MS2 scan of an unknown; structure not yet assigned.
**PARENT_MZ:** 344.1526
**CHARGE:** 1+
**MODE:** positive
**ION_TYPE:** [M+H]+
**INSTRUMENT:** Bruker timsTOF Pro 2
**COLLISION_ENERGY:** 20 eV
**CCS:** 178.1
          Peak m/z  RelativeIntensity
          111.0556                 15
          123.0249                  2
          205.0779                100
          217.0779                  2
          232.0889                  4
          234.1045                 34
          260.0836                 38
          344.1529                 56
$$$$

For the [M+H]+ case the neutral comes to 344.1526 - 1.0073 = 343.1453 Da.
Accurate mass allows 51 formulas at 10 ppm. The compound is C17H18FN5O2 (+2.5 ppm, 11 rings plus double bonds).
Which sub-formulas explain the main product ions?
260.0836 C13H11FN3O2+, loss of C4H8N2
234.1045 C12H13FN3O+, loss of C5H6N2O
232.0889 C12H11FN3O+, loss of C5H8N2O
205.0779 C11H10FN2O+, loss of C6H9N3O
111.0556 C5H7N2O+, loss of C12H12FN3O
Fragment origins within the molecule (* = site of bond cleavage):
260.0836 *C(=O)N1CC(C)(c2nnc(-c3ccccc3F)o2)C1
234.1045 *N1CC(C)(c2nnc(-c3ccccc3F)o2)C1
232.0889 *N1CC(C)(c2nnc(-c3ccccc3F)o2)C1
111.0556 *C(=O)NCCCC#N
ID: C(CCC#N)NC(=O)N1CC(C)(c2nnc(-c3ccccc3F)o2)C1  FORMULA: C17H18FN5O2
